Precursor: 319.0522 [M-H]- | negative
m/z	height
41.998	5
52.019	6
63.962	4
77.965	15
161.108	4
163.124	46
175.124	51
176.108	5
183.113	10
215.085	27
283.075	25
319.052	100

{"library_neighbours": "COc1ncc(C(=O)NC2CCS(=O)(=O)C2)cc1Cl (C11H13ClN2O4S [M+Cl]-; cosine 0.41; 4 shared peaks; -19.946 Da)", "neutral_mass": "320.0598", "candidate_formulas": "C16H11F3N2S (-0.1 ppm), C12H17ClN2O4S (-0.9 ppm), C14H13F4O2P (+1.7 ppm), C11H14F5O3P (-1.9 ppm), C8H18FN2O6PS (-3.9 ppm); 45 CHNOPSFCl formulas within 5 ppm", "formula": "C12H17ClN2O4S", "fragments": "283.075 C12H15N2O4S-, 215.085 C9H15N2O2S-, 77.965 NO2S-", "groups": "amide; sulfonamide; piperidine; furan; aryl chloride", "smiles": "CCC1CCCN(C(=O)c2cc(S(N)(=O)=O)oc2Cl)C1", "instrument": "Orbitrap ID-X", "collision_energy": "stepped or merged NCE 20/30/60"}
